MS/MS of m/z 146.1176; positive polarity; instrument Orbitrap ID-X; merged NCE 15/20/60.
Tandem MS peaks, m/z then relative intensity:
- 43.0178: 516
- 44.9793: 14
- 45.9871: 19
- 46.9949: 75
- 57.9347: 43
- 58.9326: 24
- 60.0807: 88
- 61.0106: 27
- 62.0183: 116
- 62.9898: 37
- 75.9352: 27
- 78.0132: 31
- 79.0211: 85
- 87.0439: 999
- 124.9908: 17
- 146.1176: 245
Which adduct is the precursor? [M]+. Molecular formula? C7H16NO2+. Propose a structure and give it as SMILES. CC(=O)OCC[N+](C)(C)C. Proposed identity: acetylcholine.
